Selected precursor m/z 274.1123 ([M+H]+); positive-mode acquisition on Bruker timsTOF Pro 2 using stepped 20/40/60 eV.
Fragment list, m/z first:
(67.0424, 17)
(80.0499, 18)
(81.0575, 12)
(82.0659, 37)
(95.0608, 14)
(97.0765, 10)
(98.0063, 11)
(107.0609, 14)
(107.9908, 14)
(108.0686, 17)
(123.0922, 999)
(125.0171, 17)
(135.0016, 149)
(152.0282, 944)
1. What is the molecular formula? C13H15N5S
2. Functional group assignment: aniline nitrogen; thiophene; pyrazole; pyrimidine
3. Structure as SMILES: c1(C)c(C(C)Nc2ncnc3sccc23)cnn1C
